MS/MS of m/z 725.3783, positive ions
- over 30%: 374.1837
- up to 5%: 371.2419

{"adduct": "[2M+Na]+", "neutral_mass": "351.1947", "formula": "C21H25N3O2", "fragments": "374.1837 C21H25N3NaO2+", "instrument": "Bruker timsTOF Pro 2", "collision_energy": "60 eV", "ccs": "276.1"}
